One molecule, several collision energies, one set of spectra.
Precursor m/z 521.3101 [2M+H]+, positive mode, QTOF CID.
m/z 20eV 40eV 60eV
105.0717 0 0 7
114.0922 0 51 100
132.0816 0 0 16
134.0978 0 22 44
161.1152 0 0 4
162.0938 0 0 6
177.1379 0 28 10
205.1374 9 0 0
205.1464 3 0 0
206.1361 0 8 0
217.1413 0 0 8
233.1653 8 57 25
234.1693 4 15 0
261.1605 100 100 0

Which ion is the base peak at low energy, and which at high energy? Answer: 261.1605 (C15H21N2O2+) and 114.0922 (C6H12NO+), respectively.
Which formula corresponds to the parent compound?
C15H20N2O2
In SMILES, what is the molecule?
CCC(=O)N1CCCNC(=O)C1Cc1ccccc1
